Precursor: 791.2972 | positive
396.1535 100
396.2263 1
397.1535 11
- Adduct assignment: [2M+H]+
- What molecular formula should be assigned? C19H20F3N3O3
- MS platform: Bruker timsTOF Pro 2
- Energy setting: 20 eV
- Collision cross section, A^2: 279.1
